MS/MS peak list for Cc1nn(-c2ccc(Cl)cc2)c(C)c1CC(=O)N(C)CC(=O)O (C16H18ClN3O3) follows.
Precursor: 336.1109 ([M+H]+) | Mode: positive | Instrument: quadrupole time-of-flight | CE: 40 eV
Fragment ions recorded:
143.0735	37
178.0427	100
183.0922	21
184.1000	25
219.0689	999
247.0643	62
265.0749	187
336.1122	32
CCS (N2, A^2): 181.7
